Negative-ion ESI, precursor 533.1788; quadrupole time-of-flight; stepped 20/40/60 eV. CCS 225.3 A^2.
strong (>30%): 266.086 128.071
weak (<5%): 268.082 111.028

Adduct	[2M-H]-
Formula	C13H17NO3S
Fragments	266.086 C13H16NO3S-; 128.071 C6H10NO2-
Smiles	Cc1ccc(CC(=O)N2CCC(C)(C(=O)O)C2)s1
